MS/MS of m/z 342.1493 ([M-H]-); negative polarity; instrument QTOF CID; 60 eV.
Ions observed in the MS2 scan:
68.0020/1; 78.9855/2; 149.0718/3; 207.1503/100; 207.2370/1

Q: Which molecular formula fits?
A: C15H25N3O4S
Q: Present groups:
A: amide; sulfone
Q: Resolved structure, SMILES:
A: CC(C)(C)C1CCC(C(=O)Nc2nc(CS(C)(=O)=O)no2)CC1
